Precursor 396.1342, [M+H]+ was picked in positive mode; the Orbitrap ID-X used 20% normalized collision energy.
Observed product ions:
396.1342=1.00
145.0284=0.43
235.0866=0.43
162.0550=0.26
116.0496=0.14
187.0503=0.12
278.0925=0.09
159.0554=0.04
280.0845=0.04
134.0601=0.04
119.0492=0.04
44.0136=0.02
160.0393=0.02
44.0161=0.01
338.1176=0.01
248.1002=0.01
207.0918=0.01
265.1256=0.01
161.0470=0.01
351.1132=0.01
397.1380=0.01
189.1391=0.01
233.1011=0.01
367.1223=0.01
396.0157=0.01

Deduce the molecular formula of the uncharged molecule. C24H17N3O3. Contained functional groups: amide; nitrile; benzene ring; furan. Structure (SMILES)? N#Cc1ccccc1COc1ccc(C=NNC(=O)c2cc3ccccc3o2)cc1.
